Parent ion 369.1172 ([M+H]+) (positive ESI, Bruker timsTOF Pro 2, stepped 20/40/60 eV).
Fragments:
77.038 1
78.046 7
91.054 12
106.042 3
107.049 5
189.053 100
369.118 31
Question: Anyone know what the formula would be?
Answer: C16H15F3N4O3
Question: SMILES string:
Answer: Cn1c(=O)c2c(ncn2Cc2cccc(OCC(F)(F)F)c2)n(C)c1=O
